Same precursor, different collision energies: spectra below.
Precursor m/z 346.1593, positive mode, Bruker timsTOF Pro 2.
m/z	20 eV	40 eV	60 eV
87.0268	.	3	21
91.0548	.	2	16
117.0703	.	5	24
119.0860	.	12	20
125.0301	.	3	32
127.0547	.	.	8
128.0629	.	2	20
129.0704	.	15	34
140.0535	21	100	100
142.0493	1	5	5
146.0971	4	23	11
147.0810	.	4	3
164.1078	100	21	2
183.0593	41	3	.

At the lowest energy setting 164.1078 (C10H14NO+) is the base peak; at the highest, 140.0535 (C7H10NS+) is.
- Ionization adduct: [M+H]+
- Fragmentation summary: 183.0593 C8H11N2OS+; 164.1078 C10H14NO+; 146.0971 C10H12N+; 140.0535 C7H10NS+; 129.0704 C10H9+; 128.0629 C10H8+; 125.0301 C6H7NS+; 119.0860 C9H11+
- Neutral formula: C18H23N3O2S
- Elucidated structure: CCc1cnc(C(C)NC(=O)N2CCc3ccccc3C2CO)s1
